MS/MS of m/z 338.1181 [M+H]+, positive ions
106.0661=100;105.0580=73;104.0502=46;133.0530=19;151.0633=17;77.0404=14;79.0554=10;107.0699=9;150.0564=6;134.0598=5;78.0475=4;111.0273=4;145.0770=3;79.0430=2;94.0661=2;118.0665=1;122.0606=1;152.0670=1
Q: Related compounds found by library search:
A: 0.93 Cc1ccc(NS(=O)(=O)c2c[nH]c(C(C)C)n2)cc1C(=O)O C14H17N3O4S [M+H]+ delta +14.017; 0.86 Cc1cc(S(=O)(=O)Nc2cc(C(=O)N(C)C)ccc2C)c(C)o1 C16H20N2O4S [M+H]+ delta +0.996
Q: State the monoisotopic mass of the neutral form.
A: 337.1096
Q: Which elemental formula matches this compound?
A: C15H19N3O4S
Q: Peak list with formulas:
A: 151.0633 C8H9NO2+, 150.0564 C8H8NO2+, 133.0530 C8H7NO+, 106.0661 C7H8N+, 105.0580 C7H7N+, 104.0502 C7H6N+, 79.0554 C6H7+
Q: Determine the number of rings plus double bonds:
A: 8
Q: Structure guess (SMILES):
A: c1ccc(C(=O)O)c(C)c1NS(=O)(=O)c1cn(CC(C)C)cn1
Q: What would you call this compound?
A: 2-methyl-3-[1-(2-methylpropyl)-1H-imidazole-4-sulfonamido]benzoic acid
Q: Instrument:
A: Bruker timsTOF Pro 2
Q: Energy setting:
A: 60 eV
Q: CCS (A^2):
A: 176.6
